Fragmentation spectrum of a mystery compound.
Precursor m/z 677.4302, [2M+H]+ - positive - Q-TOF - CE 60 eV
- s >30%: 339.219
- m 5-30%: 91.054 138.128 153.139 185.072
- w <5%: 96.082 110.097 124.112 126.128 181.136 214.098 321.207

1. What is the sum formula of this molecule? C20H26N4O
2. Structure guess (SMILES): CN1CCCC2(CCN(C(=O)c3ccn(Cc4ccccc4)n3)C2)C1
